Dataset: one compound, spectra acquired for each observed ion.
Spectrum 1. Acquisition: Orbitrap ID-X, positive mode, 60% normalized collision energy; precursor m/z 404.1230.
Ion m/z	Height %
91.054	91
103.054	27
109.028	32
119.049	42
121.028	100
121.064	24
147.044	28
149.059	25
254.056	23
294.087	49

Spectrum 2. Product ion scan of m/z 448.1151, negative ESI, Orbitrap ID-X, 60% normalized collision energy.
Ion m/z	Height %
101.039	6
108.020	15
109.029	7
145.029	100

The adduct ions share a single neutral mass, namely 403.1157 from 404.1230 as [M+H]+; 403.1169 from 448.1151 as [M+HCOO]-.
Formula: C22H17N3O5
Fragments: from the [M+HCOO]- precursor, 109.029 C6H5O2-; 108.020 C4H2N3O-; 101.039 C8H5-
Smiles: O=C(Nc1cnn(CC2COc3ccccc3O2)c1)c1cc(=O)c2ccccc2o1
